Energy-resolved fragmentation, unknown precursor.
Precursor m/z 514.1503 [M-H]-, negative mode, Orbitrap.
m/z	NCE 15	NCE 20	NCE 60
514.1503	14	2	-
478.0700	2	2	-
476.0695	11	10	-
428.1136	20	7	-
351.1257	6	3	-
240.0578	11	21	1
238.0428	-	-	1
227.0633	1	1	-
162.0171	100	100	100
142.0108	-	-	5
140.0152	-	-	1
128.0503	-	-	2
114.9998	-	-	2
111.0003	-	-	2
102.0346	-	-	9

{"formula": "C27H25ClF3N3O2", "smiles": "c1cc(CC(c2cccc(C#N)c2)C(C)NC(=O)C(C)(C)Oc2ccc(C(F)(F)F)cn2)ccc1Cl"}
